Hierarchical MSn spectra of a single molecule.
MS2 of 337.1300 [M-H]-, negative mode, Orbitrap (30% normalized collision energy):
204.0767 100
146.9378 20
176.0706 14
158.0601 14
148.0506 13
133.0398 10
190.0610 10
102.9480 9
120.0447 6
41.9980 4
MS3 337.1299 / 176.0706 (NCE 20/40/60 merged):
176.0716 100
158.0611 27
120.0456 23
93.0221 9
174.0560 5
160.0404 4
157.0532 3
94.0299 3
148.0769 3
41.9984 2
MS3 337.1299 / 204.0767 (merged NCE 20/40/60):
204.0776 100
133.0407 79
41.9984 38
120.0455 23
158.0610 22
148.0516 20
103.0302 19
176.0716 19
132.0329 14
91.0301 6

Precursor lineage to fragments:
C18H17N4O3-, minus C8H7NO gives C10H10N3O2-
Q: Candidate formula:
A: C18H18N4O3
Q: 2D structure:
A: CCc1nnc(-c2ccc(=O)n(CC(=O)Nc3ccc(C)cc3)c2)o1
Q: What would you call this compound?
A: 2-[5-(5-ETHYL-1,3,4-OXADIAZOL-2-YL)-2-OXO-1,2-DIHYDROPYRIDIN-1-YL]-N-(4-METHYLPHENYL)ACETAMIDE
